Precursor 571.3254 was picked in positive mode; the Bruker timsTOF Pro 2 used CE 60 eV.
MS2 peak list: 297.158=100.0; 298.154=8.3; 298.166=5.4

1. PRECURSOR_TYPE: [2M+Na]+
2. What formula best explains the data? C16H22N2O2
3. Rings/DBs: 7
